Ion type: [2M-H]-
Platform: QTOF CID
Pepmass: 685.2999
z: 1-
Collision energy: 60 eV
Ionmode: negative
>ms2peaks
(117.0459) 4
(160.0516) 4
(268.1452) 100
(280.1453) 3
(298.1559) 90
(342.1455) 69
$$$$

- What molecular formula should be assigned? C18H21N3O4
- Index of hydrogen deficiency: 10
- Assigned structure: O=C(O)C1CCOC1C1CCN(C(=O)c2cc3cccnc3[nH]2)CC1
